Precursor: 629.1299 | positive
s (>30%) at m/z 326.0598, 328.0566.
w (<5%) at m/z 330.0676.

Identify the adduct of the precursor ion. [2M+Na]+
Which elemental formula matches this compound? C13H18ClNO3S
Which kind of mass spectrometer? Bruker timsTOF Pro 2
Collision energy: stepped 20/40/60 eV
CCS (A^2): 241.7
